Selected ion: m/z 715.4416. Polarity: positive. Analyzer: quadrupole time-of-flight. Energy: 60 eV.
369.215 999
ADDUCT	[2M+Na]+
FORMULA	C20H30N2O3
PRECURSOR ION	C40H60N4NaO6+
